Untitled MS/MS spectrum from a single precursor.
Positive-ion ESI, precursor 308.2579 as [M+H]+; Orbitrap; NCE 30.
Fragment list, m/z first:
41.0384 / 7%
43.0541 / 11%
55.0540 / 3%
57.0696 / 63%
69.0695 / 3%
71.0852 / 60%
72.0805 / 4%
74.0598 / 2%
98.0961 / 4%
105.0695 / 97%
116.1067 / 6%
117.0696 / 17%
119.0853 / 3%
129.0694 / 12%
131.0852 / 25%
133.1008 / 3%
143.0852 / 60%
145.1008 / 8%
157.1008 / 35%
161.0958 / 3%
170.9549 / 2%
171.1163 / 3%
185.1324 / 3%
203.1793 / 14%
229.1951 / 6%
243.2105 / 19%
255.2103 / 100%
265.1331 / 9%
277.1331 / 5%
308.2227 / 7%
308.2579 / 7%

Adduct [M+H]+ -> M = 308.2579 - 1.0073 = 307.2506 Da
Accurate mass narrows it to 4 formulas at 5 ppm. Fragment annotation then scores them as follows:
C19H33NO2 -1.6 ppm, 48%
C12H30FN7O +3.4 ppm, 30%
C12H33N7S -3.9 ppm, 26%
Given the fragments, C19H33NO2 is the most plausible formula (-1.6 ppm; RDBE 4).
Annotated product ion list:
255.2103 C19H27+, loss of H7NO2
143.0852 C11H11+, loss of C8H23NO2
105.0695 C8H9+, loss of C11H25NO2
71.0852 C5H11+, loss of C14H23NO2
57.0696 C4H9+, loss of C15H25NO2; butyl cation
Substructure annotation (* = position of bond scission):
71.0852 *CCCCC
57.0696 *CCCC
Answer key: Fingolimod (C19H33NO2); SMILES CCCCCCCCc1ccc(CCC(N)(CO)CO)cc1
